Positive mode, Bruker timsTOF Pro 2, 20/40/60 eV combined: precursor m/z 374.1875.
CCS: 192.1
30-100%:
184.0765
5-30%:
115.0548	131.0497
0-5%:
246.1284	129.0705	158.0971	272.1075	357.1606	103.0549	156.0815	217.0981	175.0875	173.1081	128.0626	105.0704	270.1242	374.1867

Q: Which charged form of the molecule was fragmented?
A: [M+H]+
Q: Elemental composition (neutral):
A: C23H23N3O2
Q: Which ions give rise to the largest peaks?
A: 272.1075 C19H14NO+, 184.0765 C12H10NO+, 158.0971 C11H12N+, 131.0497 C9H7O+, 129.0705 C10H9+, 115.0548 C9H7+
Q: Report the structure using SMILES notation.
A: Cn1c(C(=O)N2CCNC(=O)CC2c2ccccc2)ccc1-c1ccccc1
